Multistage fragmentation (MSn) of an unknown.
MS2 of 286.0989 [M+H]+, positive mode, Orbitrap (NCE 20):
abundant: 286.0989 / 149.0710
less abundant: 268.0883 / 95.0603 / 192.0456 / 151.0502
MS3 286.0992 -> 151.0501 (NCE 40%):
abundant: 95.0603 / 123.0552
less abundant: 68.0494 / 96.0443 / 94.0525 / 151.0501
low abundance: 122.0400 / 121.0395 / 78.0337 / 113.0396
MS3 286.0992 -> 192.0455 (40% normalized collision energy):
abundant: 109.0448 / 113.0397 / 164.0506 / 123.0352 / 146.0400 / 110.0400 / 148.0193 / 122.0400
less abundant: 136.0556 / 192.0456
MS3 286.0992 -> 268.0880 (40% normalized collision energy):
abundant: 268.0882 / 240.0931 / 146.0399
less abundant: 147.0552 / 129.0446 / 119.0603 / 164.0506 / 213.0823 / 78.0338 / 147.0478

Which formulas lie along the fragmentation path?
C15H13FN3O2+ -(C8H6FN)-> C7H7N2O2+
C15H13FN3O2+ -(C5H6N2)-> C10H7FNO2+
C15H13FN3O2+ -(H2O)-> C15H11FN3O+
Determine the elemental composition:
C15H12FN3O2
Structure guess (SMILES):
O=C(Nc1cccnc1)C1CC(c2ccc(F)cc2)=NO1
